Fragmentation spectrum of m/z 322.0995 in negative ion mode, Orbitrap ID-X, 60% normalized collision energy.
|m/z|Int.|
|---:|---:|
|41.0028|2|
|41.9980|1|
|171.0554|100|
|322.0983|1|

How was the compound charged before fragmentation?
[M-H]-
Which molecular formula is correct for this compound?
C18H14FN3O2
SMILES:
O=C(NCc1ccc(F)cc1)c1cnc(-c2ccccc2)[nH]c1=O
What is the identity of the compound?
N-[(4-fluorophenyl)methyl]-6-oxo-2-phenyl-1,6-dihydropyrimidine-5-carboxamide
